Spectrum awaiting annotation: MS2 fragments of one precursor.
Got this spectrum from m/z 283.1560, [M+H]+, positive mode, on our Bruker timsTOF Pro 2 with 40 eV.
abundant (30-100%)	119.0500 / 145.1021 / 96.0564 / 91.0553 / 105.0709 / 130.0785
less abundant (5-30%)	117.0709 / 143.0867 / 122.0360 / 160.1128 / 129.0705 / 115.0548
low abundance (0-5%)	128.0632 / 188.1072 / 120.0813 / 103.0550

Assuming [M+H]+, subtracting the adduct gives 283.1560 - 1.0073 = 282.1487 Da for the neutral.
Only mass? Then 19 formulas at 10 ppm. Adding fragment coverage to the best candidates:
C13H19FN4O2 -1.7 ppm, 100%
C16H18N4O +2.3 ppm, 100%
C14H23N2O2P -3.5 ppm, 80%
C13H22N4OS -9.6 ppm, 100%
Tie-break: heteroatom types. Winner C16H18N4O (+2.3 ppm, RDBE 10); runner-up C13H19FN4O2 needs more element kinds.
Working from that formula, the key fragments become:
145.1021 C11H13+, loss of C5H6N4O
143.0867 C11H11+, loss of C5H8N4O
130.0785 C10H10+, loss of C6H9N4O
117.0709 C9H9+, loss of C7H10N4O
105.0709 C8H9+, loss of C8H10N4O
96.0564 C4H6N3+, loss of C12H13NO
91.0553 C7H7+, loss of C9H12N4O; benzyl/tropylium
Fragment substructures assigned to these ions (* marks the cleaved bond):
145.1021 *CCCC(*)c1ccccc1C
143.0867 *CCCC(*)c1ccccc1C
130.0785 *CCC(*)c1ccccc1C
117.0709 *CC(*)c1ccccc1C
Annotation: Cc1ccccc1C1CCCN1C(=O)Nc1ccncn1, C16H18N4O
